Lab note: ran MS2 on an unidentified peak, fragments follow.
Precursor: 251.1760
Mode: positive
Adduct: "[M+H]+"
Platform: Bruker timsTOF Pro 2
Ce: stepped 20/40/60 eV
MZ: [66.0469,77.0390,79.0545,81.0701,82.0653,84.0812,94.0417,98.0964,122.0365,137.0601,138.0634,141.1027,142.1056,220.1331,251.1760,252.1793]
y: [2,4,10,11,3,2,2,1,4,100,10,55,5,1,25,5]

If [M+H]+ is correct, the neutral compound is 251.1760 - 1.0073 = 250.1687 Da.
There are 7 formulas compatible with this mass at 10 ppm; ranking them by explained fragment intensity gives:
C14H22N2O2 +2.4 ppm, 90%
C7H19FN8O +8.5 ppm, 36%
C7H22N8S -0.4 ppm, 9%
C9H23ClN6 +5.8 ppm, 2%
C11H23FN2O3 -2.2 ppm, 1%
Note: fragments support C14H22N2O2 best. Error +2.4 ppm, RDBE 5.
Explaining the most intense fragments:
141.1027 C7H13N2O+, loss of C7H10O
137.0601 C8H9O2+, loss of C6H14N2
122.0365 C7H6O2+, loss of C7H17N2
82.0653 C5H8N+, loss of C9H15NO2
81.0701 C6H9+, loss of C8H14N2O2
79.0545 C6H7+, loss of C8H16N2O2
77.0390 C6H5+, loss of C8H18N2O2
Here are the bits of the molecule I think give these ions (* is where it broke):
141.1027 *C(=O)N1CCC(CNC)C1
137.0601 *C(=O)c1cc(C)c(CC)o1
82.0653 *CC1CCN(*)C1
Which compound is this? {[1-(5-ethyl-4-methylfuran-2-carbonyl)pyrrolidin-3-yl]methyl}(methyl)amine, C14H22N2O2, SMILES CCc1oc(C(=O)N2CCC(CNC)C2)cc1C.
